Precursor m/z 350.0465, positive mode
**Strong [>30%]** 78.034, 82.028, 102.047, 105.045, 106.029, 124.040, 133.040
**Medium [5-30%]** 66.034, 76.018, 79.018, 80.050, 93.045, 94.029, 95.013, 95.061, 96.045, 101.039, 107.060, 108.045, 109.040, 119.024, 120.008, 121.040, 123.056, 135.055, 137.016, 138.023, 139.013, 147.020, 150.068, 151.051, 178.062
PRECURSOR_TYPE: [M+H]+
Formulas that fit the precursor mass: C16H13Cl2N3O2 (+2.1 ppm), C9H15ClF2N3O5P (-3.9 ppm), C14H9ClFN5O3 (+4.1 ppm), C9H7ClF3N9O (-6.3 ppm), C9H12FN7O3S2 (-10.0 ppm); 119 CHNOPSFCl formulas within 10 ppm
Q: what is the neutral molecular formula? C16H13Cl2N3O2
Assigned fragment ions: 133.040 C7H5N2O+; 105.045 C6H5N2+; 102.047 C8H6+
Calculate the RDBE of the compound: 11
Does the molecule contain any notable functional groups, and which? amide; benzene ring; pyridine; aryl chloride
Known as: N-[1-(3,4-dichlorophenyl)ethyl]-3-methyl-[1,2]oxazolo[5,4-b]pyridine-5-carboxamide
Can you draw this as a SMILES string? Cc1noc2ncc(C(=O)NC(C)c3ccc(Cl)c(Cl)c3)cc12
Instrument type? Bruker timsTOF Pro 2
Collision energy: 60 eV
CCS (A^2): 187.8
